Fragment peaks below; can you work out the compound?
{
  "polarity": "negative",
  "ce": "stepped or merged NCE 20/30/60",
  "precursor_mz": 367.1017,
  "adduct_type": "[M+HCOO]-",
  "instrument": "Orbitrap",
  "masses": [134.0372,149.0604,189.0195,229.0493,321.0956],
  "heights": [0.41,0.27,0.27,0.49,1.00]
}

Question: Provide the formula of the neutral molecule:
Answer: C16H18O7
Question: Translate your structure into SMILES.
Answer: CC1OC(CCO)CC2(O)C(=O)c3cccc(O)c3C(=O)C12O
